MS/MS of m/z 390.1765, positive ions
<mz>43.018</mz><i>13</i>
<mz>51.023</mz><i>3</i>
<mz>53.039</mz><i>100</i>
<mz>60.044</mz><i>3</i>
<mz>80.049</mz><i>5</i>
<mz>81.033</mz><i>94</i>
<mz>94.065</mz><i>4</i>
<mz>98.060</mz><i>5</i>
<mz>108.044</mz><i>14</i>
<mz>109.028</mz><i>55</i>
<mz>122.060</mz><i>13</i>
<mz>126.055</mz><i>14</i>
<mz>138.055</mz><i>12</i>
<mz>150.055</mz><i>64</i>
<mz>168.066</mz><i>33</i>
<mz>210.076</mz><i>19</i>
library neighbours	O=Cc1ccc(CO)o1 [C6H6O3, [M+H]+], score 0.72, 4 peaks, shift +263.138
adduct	[M+H]+
neutral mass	389.1686
formula	C17H27NO9
precursor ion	C17H28NO9+
class	Organooxygen compounds / Carbohydrates and carbohydrate conjugates
groups	ester; amide
smiles	O=C(C)OC1C(NC(C)=O)C(OC(C)C)OC(COC(C)=O)C1OC(C)=O
instrument	Orbitrap ID-X, MSn scans merged into one pseudo-MS2
collision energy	NCE 15/20/40/60 merged
